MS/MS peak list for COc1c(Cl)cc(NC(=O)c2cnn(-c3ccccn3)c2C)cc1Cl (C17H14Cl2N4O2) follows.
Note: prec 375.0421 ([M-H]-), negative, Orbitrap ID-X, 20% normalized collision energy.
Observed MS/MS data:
productMz: 360.018 intensity: 100 id: C16H10Cl2N4O2-; productMz: 174.959 intensity: 74; productMz: 375.042 intensity: 66 id: C17H13Cl2N4O2-; productMz: 189.982 intensity: 48 id: C7H6Cl2NO-; productMz: 158.072 intensity: 17 id: C9H8N3-; productMz: 184.051 intensity: 6 id: C10H6N3O-
